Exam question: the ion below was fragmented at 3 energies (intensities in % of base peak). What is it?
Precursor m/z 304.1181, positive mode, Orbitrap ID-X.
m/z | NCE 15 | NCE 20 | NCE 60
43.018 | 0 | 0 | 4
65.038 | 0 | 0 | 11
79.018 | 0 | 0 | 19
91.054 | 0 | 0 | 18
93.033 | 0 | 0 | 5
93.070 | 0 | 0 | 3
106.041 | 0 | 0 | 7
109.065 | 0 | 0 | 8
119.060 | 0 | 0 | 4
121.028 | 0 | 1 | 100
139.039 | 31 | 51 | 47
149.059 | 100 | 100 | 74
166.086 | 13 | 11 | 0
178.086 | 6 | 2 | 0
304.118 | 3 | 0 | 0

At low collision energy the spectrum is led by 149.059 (C9H9O2+); at high energy, 121.028 (C7H5O2+) takes over.
- In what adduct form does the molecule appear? [M+H]+
- Identify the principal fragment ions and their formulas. 166.086 C9H12NO2+; 149.059 C9H9O2+; 139.039 C7H7O3+; 121.028 C7H5O2+; 91.054 C7H7+; 79.018 C5H3O+; 65.038 C5H5+
- What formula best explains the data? C16H17NO5
- Compound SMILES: o1c(CNC(=O)c2cc(C)ccc2OC)cc(C(=O)O)c1C
- Putative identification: 5-{[(2-methoxy-5-methylphenyl)formamido]methyl}-2-methylfuran-3-carboxylic acid
